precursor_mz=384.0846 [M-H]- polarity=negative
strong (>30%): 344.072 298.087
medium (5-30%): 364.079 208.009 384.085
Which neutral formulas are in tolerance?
C16H15ClF3N5O (+0.4 ppm), C19H13F6NO (+4.5 ppm), C17H18F3N3S2 (+6.4 ppm); 149 CHNOPSFCl formulas within 10 ppm
Give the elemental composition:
C16H15ClF3N5O
Annotated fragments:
364.079 C16H13ClF2N5O-; 344.072 C16H12ClFN5O-; 298.087 C15H13ClN5-
Rings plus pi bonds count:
10
Detected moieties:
amide, benzene ring, imidazole, pyrazole, trifluoromethyl, aryl chloride
Proposed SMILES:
CCn1nc(C)cc1C(=O)Nc1nc2c(Cl)cccc2n1CC(F)(F)F
Instrument:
Bruker timsTOF Pro 2
Which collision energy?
20 eV
Collision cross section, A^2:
186.2
